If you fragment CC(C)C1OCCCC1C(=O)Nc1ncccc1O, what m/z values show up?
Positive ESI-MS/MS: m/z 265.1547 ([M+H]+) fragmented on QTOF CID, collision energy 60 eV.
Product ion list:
peak|Product m/z|Intensity
1|66.0347|72
2|67.0553|32
3|71.0499|64
4|79.0553|59
5|81.0704|55
6|84.0448|29
7|93.0452|323
8|94.0292|999
9|111.0557|960
10|112.0396|37
11|137.0351|211
12|147.0556|35
Collision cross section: 162.2
